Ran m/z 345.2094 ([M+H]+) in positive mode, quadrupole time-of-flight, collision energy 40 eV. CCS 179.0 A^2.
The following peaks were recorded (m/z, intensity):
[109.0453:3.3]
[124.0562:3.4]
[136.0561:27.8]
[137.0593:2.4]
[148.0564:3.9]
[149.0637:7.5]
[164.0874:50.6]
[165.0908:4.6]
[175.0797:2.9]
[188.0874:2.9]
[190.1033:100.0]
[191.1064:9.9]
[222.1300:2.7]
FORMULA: C19H25FN4O
RDBE: 9
SMILES: Fc1ccc(N2CCC(OC)CC2)c(CN(C)c2nccc(C)n2)c1
NAME: N-{[5-fluoro-2-(4-methoxypiperidin-1-yl)phenyl]methyl}-N,4-dimethylpyrimidin-2-amine
